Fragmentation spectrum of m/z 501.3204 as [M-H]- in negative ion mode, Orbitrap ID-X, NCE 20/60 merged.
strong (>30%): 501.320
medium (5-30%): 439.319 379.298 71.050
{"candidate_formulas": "C18H47ClN10O2S (-3.2 ppm), C30H46O6 (-3.5 ppm), C21H48FN4O6P (-3.7 ppm), C25H46N2O8 (+4.5 ppm); 52 CHNOPSFCl formulas within 5 ppm", "formula": "C30H46O6", "precursor_ion": "C30H45O6-", "fragments": "439.319 C29H43O3-, 379.298 C27H39O-, 71.050 C4H7O-", "rdbe": "8", "class": "Triterpenoids", "np_class": "Terpenoids > Triterpenoids", "groups": "carboxylic acid, alcohol", "smiles": "CC1CCC2(C(=O)O)CCC3(C)C(=CCC4C5(C)CCC(O)C(C)(C(=O)O)C5CCC43C)C2C1(C)O", "name": "Ilexgenin A", "reported_from": "Ilex rotunda, Ilex pubescens, Ilex macropoda"}
